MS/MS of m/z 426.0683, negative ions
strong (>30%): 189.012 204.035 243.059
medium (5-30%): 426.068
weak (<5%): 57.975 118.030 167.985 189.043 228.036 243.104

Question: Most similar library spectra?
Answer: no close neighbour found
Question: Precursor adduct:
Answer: [M-H]-
Question: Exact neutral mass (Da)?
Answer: 427.0757
Question: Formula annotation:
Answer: C21H18ClN3O3S
Question: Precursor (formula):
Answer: C21H17ClN3O3S-
Question: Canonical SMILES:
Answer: COc1ccc(-c2cn3c(CC(=O)Nc4ccc(OC)c(Cl)c4)csc3n2)cc1
Question: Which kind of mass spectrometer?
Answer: Orbitrap ID-X
Question: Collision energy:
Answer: merged NCE 20/30/60
